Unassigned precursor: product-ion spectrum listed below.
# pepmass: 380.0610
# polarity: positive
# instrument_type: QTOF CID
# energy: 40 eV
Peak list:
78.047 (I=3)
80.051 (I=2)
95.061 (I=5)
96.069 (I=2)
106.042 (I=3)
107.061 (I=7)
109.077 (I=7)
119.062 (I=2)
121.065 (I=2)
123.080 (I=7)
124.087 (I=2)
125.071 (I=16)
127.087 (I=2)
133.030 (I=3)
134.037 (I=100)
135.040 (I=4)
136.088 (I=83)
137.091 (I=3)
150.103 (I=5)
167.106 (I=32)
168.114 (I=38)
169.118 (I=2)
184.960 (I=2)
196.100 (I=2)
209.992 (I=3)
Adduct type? [M+H]+. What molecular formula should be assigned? C16H18BrN3O3. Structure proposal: Cn1cc(C2CN(C(C(=O)O)c3ccccc3Br)CCO2)cn1. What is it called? 2-(2-bromophenyl)-2-[2-(1-methyl-1H-pyrazol-4-yl)morpholin-4-yl]acetic acid.
